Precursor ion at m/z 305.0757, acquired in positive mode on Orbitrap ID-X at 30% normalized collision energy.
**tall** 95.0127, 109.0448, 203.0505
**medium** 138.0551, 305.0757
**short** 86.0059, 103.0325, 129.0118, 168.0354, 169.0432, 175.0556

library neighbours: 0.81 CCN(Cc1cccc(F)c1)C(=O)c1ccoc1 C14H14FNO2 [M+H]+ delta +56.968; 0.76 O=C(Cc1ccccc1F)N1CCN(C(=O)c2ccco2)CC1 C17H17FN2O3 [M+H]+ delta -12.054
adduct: [M+H]+
neutral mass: 304.0682
candidate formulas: C15H13FN2O2S (+0.8 ppm), C23H9F (-1.3 ppm), C14H15ClF2O3 (+2.1 ppm), C8H17ClN2O8 (+3.6 ppm); 29 CHNOPSFCl formulas within 5 ppm
formula: C15H13FN2O2S
smiles: O=C(c1ccco1)N1CCN=C1SCc1cccc(F)c1
